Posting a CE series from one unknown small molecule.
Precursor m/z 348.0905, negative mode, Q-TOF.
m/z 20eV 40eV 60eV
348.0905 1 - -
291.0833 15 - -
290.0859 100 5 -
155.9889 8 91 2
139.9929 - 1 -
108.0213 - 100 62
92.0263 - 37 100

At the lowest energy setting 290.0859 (C15H16NO3S-) is the base peak; at the highest, 92.0263 (C6H4O-) is.
ADDUCT	[M-H]-
FRAGMENTS	290.0859 C15H16NO3S-; 155.9889 C6H4O3S-; 92.0263 C6H4O-
FORMULA	C17H19NO5S
SMILES	CCc1ccccc1N(C)S(=O)(=O)c1ccc(OCC(=O)O)cc1
NAME	2-{4-[(2-ethylphenyl)(methyl)sulfamoyl]phenoxy}acetic acid
